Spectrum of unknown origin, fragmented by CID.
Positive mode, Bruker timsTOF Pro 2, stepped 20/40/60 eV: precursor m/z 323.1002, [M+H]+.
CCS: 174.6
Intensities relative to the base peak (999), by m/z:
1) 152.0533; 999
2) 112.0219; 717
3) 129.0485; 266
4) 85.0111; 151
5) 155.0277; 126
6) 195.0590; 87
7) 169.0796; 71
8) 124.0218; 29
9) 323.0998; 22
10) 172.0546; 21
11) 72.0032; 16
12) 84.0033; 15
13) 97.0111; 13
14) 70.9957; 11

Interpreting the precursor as [M+H]+ gives M = 323.1002 - 1.0073, i.e. 322.0929 Da.
72 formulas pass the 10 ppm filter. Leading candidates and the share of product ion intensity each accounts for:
C11H19FN4O2S2 -1.3 ppm, 100%
C14H18N4OS2 +2.2 ppm, 100%
C13H20ClFN2O2S +3.5 ppm, 100%
Parsimony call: C14H18N4OS2 (+2.2 ppm, RDBE 8) beats C11H19FN4O2S2, which covers the fragments equally but needs more heteroatom kinds.
Annotated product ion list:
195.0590 C9H11N2OS+, loss of C5H8N2S
169.0796 C8H13N2S+, loss of C6H6N2OS
155.0277 C6H7N2OS+, loss of C8H12N2S
152.0533 C8H10NS+, loss of C6H9N3OS
129.0485 C5H9N2S+, loss of C9H10N2OS
112.0219 C5H6NS+, loss of C9H13N3OS
Candidate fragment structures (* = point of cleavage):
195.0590 *C(=O)NC(C)c1csc(C2CC2)n1
169.0796 *NC(C)c1csc(C2CC2)n1
155.0277 *C(=O)NCc1ncc(C)s1
152.0533 *C(C)c1csc(C2CC2)n1
This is 1-[1-(2-cyclopropyl-1,3-thiazol-4-yl)ethyl]-3-[(5-methyl-1,3-thiazol-2-yl)methyl]urea (C14H18N4OS2): Cc1cnc(CNC(=O)NC(C)c2csc(C3CC3)n2)s1
